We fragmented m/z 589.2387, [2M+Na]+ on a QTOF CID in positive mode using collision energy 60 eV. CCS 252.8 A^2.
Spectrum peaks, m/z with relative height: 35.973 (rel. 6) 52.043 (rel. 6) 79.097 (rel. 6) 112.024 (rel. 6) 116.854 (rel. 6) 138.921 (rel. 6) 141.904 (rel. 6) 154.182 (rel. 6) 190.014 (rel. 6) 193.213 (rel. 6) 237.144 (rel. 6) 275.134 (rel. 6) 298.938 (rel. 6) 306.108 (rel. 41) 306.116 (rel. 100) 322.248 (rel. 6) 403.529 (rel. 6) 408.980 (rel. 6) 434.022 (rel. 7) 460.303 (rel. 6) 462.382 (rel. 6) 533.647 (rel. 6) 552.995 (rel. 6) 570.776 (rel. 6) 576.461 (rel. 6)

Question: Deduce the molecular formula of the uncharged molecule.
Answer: C14H21NO3S
Question: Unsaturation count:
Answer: 5
